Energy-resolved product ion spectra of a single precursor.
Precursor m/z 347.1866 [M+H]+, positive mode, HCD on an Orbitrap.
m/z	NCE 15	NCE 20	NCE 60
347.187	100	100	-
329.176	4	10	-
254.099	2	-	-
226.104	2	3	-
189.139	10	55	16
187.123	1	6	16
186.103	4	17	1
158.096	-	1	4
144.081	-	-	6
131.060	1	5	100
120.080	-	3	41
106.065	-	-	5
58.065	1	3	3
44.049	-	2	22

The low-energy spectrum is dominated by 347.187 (C21H23N4O+), the high-energy spectrum by 131.060 (C8H7N2+).
- Neutral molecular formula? C21H22N4O
- SMILES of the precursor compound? O=C(Cc1ccc2[nH]ncc2c1)N1CC2CN(c3ccccc3)CC2C1
